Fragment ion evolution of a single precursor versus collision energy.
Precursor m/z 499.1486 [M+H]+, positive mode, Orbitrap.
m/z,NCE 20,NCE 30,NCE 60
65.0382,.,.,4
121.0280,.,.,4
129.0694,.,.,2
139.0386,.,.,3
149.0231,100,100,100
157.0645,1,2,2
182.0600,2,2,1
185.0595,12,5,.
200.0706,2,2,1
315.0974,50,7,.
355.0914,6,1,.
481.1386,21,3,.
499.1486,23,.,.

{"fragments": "481.1386 C28H21N2O6+; 315.0974 C16H15N2O5+; 185.0595 C12H9O2+; 149.0231 C8H5O3+", "formula": "C28H22N2O7", "smiles": "COc1cc(C=NNC(=O)COc2cccc3ccccc23)ccc1OC(=O)c1ccc2c(c1)OCO2"}
